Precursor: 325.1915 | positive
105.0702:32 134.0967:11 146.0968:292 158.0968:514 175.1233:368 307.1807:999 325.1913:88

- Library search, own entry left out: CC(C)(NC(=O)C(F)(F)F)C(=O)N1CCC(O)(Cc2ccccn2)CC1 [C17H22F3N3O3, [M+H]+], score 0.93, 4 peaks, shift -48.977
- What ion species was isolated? [M+H]+
- Mass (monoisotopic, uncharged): 324.1838
- Chemical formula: C20H24N2O2
- Top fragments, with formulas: 307.1807 C20H23N2O+, 175.1233 C11H15N2+, 158.0968 C11H12N+, 146.0968 C10H12N+, 105.0702 C8H9+
- What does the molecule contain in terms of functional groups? amide, alcohol, benzene ring, pyridine, piperidine
- Structure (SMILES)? CC(C(=O)N1CCC(O)(Cc2ccccn2)CC1)c1ccccc1
- Which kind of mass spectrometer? Bruker timsTOF Pro 2
- CE: 20 eV
- CCS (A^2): 174.0
